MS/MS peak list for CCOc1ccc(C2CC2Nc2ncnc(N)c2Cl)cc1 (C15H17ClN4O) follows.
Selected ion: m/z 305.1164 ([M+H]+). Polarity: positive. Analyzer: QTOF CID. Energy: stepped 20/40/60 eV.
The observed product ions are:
strong (>30%): 105.0703 [C8H9+] 133.0652 [C9H9O+] 161.0965 [C11H13O+] 305.1170 [C15H18ClN4O+]
medium (5-30%): 77.0393 [C6H5+] 79.0549 [C6H7+] 103.0547 [C8H7+] 107.0498 [C7H7O+]
CCS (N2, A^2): 183.3
